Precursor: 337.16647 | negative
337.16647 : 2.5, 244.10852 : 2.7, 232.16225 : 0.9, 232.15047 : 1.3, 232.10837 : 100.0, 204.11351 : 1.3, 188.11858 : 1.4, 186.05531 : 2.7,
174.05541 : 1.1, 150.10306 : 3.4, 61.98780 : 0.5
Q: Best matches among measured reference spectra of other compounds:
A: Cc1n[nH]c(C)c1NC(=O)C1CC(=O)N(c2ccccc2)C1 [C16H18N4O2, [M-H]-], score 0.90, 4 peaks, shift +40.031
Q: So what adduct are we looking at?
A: [M-H]-
Q: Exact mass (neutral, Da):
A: 338.1743
Q: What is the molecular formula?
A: C19H22N4O2
Q: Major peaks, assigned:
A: 232.10837 C12H14N3O2-, 150.10306 C8H12N3-
Q: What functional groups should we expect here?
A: amide; lactam; benzene ring; pyrazole
Q: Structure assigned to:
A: N-(5-cyclopentyl-1H-pyrazol-3-yl)-5-oxo-1-phenylpyrrolidine-3-carboxamide
Q: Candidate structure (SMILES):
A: O=C(Nc1cc(C2CCCC2)[nH]n1)C1CC(=O)N(c2ccccc2)C1
Q: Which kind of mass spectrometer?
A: Orbitrap ID-X
Q: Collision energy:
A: 30% (normalized)
